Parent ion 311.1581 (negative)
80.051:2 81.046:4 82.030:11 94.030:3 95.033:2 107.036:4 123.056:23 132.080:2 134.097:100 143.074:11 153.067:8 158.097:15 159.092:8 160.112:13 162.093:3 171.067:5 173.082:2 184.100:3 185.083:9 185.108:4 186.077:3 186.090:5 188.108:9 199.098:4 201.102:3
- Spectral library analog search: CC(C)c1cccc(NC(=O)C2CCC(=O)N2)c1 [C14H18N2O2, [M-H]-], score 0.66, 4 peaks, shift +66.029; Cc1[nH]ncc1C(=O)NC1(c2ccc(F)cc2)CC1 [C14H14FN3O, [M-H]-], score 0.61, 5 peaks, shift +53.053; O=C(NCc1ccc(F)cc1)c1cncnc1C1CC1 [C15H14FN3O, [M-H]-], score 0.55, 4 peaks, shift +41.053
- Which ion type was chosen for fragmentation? [M-H]-
- Monoisotopic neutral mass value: 312.1649
- Molecular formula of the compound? C16H22F2N2O2
- Product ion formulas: 160.112 C11H14N-; 158.097 C11H12N-; 134.097 C9H12N-; 123.056 C6H7N2O-; 82.030 C4H4NO-
- Structure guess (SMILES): CCc1cc(NC(=O)C2COCCN2CC(F)F)ccc1C
- MS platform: Bruker timsTOF Pro 2
- Collision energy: 60 eV
- CCS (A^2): 177.7
